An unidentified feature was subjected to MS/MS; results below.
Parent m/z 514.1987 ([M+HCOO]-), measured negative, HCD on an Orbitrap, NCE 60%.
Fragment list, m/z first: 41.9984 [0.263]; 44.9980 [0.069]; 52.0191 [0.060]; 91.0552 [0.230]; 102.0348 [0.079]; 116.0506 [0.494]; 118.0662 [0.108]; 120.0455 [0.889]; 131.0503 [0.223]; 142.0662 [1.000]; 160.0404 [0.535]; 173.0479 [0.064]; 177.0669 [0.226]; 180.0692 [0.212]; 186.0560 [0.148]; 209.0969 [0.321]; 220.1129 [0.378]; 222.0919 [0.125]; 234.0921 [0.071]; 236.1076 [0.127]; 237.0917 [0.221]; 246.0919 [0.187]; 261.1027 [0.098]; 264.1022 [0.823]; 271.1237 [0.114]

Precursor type [M+HCOO]-; M(neutral) = 514.1987 - 44.9982 = 469.2005 Da.
Accurate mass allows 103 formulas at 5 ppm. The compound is C28H27N3O4 (+0.7 ppm, 17 rings plus double bonds).
Candidate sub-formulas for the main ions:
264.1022 C17H14NO2-, loss of C12H14N2O4
177.0669 C9H9N2O2-, loss of C20H19NO4
160.0404 C9H6NO2-, loss of C20H22N2O4
142.0662 C10H8N-, loss of C19H20N2O6
131.0503 C9H7O-, loss of C20H21N3O5
120.0455 C7H6NO-, loss of C22H22N2O5
116.0506 C8H6N-, loss of C21H22N2O6
91.0552 C7H7-, loss of C22H21N3O6
41.9984 CNO-, loss of C28H28N2O5; cyanate
Fragment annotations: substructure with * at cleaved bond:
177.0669 *NC(=O)C(*)NC(=O)c1ccccc1
160.0404 *C(=O)C(*)NC(=O)c1ccccc1
142.0662 *C(*)Cc1c[nH]c2ccccc12
131.0503 *C(=O)C(*)Cc1ccccc1
Best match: c1ccc(CC(NC(=O)C(Cc2c[nH]c3ccccc23)NC(=O)c2ccccc2)C(=O)OC)cc1 [C28H27N3O4]
